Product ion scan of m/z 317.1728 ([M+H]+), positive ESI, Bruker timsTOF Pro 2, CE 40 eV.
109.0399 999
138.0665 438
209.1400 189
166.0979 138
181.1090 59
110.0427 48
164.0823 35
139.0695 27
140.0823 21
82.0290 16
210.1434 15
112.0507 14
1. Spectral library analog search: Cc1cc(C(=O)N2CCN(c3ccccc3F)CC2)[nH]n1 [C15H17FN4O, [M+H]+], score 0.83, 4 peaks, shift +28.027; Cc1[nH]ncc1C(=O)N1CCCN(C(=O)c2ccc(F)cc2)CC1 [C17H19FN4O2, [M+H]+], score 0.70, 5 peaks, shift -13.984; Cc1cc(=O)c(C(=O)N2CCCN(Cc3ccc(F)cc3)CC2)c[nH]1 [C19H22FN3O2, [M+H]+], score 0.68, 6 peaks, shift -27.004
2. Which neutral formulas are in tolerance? C17H23F3O2 (+1.6 ppm), C15H20N6O2 (+2.4 ppm), C20H22F2O (+5.2 ppm), C10H26FN4O4P (-6.5 ppm), C8H25FN8S2 (+8.7 ppm); 33 CHNOPSFCl formulas within 10 ppm
3. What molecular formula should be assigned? C15H20N6O2
4. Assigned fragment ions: 209.1400 C10H17N4O+, 181.1090 C8H13N4O+, 166.0979 C8H12N3O+, 164.0823 C8H10N3O+, 138.0665 C6H8N3O+, 109.0399 C5H5N2O+
5. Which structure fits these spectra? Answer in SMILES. CCOc1ccnc(N2CCN(C(=O)c3cn[nH]c3C)CC2)n1
6. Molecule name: 4-ethoxy-2-[4-(5-methyl-1H-pyrazole-4-carbonyl)piperazin-1-yl]pyrimidine
